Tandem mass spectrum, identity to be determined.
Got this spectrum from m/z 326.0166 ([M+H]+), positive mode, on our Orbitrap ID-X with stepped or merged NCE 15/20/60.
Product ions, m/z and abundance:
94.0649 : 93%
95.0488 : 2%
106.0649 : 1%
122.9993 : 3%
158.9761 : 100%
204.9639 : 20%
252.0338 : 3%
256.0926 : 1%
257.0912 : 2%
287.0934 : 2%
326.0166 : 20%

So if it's [M+H]+, the molecule itself is 326.0166 - 1.0073 = 325.0093 Da.
Mass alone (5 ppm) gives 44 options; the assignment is C15H13Cl2NOS, error -0.5 ppm, RDBE 9.
Interpretation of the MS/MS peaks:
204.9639 C8H7Cl2S+, loss of C7H7NO
158.9761 C7H5Cl2+, loss of C8H9NOS
122.9993 C7H4Cl+, loss of C8H10ClNOS
94.0649 C6H8N+, loss of C9H6Cl2OS
Interpreted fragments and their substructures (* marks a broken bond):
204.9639 *CSCc1c(Cl)cccc1Cl
158.9761 *Cc1c(Cl)cccc1Cl
94.0649 *Nc1ccccc1
The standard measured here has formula C15H13Cl2NOS and structure O=C(CSCc1c(Cl)cccc1Cl)Nc1ccccc1.
